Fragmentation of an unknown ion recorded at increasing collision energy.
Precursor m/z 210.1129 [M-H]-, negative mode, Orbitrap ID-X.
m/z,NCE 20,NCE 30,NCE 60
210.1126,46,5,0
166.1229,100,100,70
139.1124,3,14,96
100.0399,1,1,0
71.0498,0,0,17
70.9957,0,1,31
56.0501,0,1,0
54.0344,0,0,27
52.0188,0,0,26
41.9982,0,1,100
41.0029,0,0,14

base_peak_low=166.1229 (C10H16NO-); base_peak_high=41.9982 (CNO-)
Fragments: 166.1229 C10H16NO-, 139.1124 C9H15O-, 71.0498 C4H7O-, 54.0344 C3H4N-, 52.0188 C3H2N-, 41.9982 CNO-, 41.0029 C2HO-
Formula: C11H17NO3
Smiles: C1CCCC(C(=O)N2CC(C(=O)O)C2)C1
